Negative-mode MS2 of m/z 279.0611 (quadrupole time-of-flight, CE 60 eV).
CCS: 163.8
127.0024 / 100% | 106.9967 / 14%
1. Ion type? [M-H]-
2. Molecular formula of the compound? C13H13FN2O2S
3. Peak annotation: 127.0024 C6H4FS-
4. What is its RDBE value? 8
5. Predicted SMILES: c1ccc(F)c(SC(C)C(=O)Nc2cc(C)no2)c1
